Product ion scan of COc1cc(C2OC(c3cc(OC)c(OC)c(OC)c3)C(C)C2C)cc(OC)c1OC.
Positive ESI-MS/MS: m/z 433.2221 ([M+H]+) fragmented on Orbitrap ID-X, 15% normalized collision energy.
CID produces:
strong (>30%): 247.1330 265.1434
medium (5-30%): 181.0867
